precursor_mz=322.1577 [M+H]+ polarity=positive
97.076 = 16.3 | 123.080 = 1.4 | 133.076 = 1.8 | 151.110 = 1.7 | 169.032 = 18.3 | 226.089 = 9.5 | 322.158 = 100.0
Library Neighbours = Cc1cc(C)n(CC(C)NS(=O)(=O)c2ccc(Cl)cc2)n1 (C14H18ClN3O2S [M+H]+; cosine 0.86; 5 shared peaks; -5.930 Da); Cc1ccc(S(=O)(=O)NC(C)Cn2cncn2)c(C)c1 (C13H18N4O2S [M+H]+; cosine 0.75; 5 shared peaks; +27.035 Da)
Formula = C16H23N3O2S
Smiles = Cc1cc(C)n(C(C)CNS(=O)(=O)c2ccc(C)c(C)c2)n1
Instrument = Orbitrap ID-X
Collision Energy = NCE 20%
